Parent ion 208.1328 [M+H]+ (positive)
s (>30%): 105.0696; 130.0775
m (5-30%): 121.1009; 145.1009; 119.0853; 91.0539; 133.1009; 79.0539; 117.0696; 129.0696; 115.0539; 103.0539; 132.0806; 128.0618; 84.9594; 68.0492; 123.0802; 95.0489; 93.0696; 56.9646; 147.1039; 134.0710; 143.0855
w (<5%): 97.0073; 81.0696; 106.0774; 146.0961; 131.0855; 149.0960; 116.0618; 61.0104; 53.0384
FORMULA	C12H17NO2
CLASS	Organic acids and derivatives / Carboxylic acids and derivatives
NP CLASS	Amino acids and Peptides / Small peptides
SMILES	Cc1cc(C)c(CC(N)C(=O)O)c(C)c1
NAME	2-Amino-3-(2,4,6-trimethylphenyl)propanoic acid
REPORTED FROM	Mus musculus
INSTRUMENT	Orbitrap ID-X
COLLISION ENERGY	60% (normalized)
